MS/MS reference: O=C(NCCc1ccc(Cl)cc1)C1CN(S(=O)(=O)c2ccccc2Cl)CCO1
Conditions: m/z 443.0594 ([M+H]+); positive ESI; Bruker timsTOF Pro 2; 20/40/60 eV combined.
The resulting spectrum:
productMz <- c(84.0456, 86.0613, 103.0551, 111.0003, 114.0559, 139.0319, 156.0584, 158.9673, 174.9623, 260.0148, 443.0600)
ab <- c(271, 23, 70, 92, 42, 358, 147, 66, 40, 207, 999)
CCS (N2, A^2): 193.2
